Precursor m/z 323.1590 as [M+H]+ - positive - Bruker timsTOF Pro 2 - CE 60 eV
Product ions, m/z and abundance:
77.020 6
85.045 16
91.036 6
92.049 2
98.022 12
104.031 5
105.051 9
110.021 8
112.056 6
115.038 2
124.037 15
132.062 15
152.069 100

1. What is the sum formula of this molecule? C14H21F3N2O3
2. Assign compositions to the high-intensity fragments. 152.069 C6H9F3N+, 132.062 C6H8F2N+, 124.037 C4H5F3N+, 105.051 C5H7F2+, 98.022 C2H3F3N+
3. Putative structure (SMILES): FC(F)(F)C1CCC(NC(=O)COCC2CC2)CN1C(C)=O
